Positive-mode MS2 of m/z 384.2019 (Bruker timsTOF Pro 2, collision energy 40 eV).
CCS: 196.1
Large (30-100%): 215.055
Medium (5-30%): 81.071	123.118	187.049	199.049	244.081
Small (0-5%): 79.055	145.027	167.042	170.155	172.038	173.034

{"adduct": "[M+H]+", "candidate_formulas": "C13H30FN7OS2 (+2.3 ppm), C18H24F3N5O (+3.5 ppm), C17H32ClF2N3S (-7.1 ppm), C10H23F6N9 (-9.0 ppm); 52 CHNOPSFCl formulas within 10 ppm", "formula": "C18H24F3N5O", "fragments": "244.081 C9H9F3N5+, 215.055 C8H6F3N4+, 81.071 C6H9+", "smiles": "CC(CO)(NCc1nnnn1-c1ccc(C(F)(F)F)cc1)C1CCCCC1"}
